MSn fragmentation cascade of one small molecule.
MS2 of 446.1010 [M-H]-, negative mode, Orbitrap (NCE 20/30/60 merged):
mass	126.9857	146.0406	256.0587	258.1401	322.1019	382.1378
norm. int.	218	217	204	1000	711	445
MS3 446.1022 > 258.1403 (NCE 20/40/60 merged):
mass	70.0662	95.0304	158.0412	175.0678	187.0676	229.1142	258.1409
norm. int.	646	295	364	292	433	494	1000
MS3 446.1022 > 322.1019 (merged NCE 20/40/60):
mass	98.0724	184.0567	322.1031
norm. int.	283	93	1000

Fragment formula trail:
C21H21FN3O3S2- -(C6H4O3S2)-> C15H17FN3-
C21H21FN3O3S2- -(C3H5FO2S)-> C18H16N3OS-
1. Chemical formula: C21H22FN3O3S2
2. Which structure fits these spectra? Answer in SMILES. CC1=C(c2ccc(F)cc2)S(=O)(=O)N=C1N1CCCN(C(=O)Cc2ccsc2)CC1
3. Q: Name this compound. 1-{4-[5-(4-FLUOROPHENYL)-4-METHYL-1,1-DIOXIDO-3-ISOTHIAZOLYL]-1,4-DIAZEPAN-1-YL}-2-(3-THIENYL)ETHANONE
